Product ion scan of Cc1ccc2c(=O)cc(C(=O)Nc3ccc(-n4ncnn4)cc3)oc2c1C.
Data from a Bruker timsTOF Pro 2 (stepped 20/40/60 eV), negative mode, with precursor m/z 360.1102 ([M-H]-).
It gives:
strong (>30%): 158.036 173.061 [C11H9O2-] 332.105
medium (5-30%): 172.053 184.052 305.092 360.111 [C19H14N5O3-]
weak (<5%): 129.072 [C10H9-] 130.042 [C7H4N3-] 131.025 131.049 [C9H7O-]
Ion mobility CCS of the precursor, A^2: 191.5
